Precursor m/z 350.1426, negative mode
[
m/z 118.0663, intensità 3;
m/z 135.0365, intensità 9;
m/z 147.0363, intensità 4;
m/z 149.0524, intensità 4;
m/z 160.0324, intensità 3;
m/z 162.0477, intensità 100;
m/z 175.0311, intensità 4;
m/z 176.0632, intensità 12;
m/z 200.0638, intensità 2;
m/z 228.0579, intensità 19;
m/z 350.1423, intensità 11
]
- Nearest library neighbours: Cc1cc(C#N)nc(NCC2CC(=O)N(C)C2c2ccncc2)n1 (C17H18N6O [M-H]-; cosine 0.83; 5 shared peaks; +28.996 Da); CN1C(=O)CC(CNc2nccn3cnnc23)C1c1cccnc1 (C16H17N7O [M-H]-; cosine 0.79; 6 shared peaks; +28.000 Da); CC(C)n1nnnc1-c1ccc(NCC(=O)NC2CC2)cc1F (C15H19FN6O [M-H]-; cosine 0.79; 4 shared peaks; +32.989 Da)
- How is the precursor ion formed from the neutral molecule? [M-H]-
- Top-ranked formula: C19H18FN5O
- Give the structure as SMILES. CN1C(=O)CC(CNc2ncnc3ccc(F)cc23)C1c1ccncc1
- Compound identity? (4S,5R)-4-{[(6-fluoroquinazolin-4-yl)amino]methyl}-1-methyl-5-(pyridin-4-yl)pyrrolidin-2-one
- Which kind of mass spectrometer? Bruker timsTOF Pro 2
- CE: 40 eV
- Collision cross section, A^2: 182.2
